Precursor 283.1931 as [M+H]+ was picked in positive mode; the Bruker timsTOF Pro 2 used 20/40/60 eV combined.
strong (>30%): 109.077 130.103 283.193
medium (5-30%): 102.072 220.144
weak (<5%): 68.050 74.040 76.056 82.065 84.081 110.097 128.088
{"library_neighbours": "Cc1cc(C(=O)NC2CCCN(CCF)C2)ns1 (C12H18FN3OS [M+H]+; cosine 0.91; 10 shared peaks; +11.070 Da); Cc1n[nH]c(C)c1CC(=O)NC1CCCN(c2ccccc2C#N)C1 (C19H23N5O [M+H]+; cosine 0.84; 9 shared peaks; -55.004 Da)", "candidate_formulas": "C14H23FN4O (+0.8 ppm), C13H27FO5 (+5.6 ppm), C7H20F2N10 (+6.3 ppm), C9H26N6O2S (+7.2 ppm); 11 CHNOPSFCl formulas within 10 ppm", "formula": "C14H23FN4O", "smiles": "Cc1n[nH]c(C)c1CC(=O)NC1CCCN(CCF)C1"}
